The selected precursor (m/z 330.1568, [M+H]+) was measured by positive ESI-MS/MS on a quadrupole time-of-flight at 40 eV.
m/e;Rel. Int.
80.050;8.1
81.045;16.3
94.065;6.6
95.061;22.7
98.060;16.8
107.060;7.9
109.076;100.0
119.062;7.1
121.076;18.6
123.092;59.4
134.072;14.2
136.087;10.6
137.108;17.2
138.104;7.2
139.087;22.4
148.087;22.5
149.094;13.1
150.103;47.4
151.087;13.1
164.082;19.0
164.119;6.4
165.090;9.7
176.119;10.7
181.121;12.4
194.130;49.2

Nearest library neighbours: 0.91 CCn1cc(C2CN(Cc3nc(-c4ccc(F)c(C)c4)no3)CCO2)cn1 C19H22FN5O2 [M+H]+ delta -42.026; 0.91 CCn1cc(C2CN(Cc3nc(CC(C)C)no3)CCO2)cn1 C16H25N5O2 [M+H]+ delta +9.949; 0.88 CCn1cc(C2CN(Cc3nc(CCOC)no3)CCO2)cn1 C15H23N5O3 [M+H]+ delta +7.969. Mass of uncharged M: 329.1488. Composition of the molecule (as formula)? C16H19N5O3. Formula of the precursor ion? C16H20N5O3+. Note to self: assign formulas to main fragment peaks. 194.130 C10H16N3O+; 123.092 C7H11N2+; 109.076 C6H9N2+. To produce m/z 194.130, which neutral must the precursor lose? C6H4N2O2. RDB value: 10. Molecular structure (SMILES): CCn1cc(C2CN(Cc3nc(-c4ccoc4)no3)CCO2)cn1.
